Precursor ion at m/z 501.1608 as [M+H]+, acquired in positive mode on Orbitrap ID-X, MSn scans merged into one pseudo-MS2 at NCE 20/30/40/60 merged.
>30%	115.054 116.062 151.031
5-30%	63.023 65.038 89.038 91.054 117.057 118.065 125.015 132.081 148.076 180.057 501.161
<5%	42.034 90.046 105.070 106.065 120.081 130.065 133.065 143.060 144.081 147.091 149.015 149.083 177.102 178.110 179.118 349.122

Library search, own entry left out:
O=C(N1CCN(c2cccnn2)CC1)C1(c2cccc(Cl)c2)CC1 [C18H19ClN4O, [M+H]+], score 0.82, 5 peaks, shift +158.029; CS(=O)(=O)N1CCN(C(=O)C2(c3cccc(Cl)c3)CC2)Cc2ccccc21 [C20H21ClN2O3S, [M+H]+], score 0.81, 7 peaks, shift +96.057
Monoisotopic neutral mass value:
500.1537
Possible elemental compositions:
C18H30ClF5N2O4S (+0.1 ppm), C26H29ClN2O4S (-0.3 ppm), C16H24N10O7S (-3.0 ppm), C15H32Cl2F2N6O4S (-3.1 ppm), C20H34Cl2N2O6S (+4.1 ppm); 221 CHNOPSFCl formulas within 5 ppm
Composition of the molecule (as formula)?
C26H29ClN2O4S
Fragment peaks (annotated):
151.031 C9H8Cl+; 116.062 C9H8+; 115.054 C9H7+
Compute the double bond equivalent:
13
Please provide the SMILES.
COc1ccc(S(=O)(=O)N(CCO)c2ccccc2CN(C)CC=Cc2ccc(Cl)cc2)cc1
Identity:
kn-93
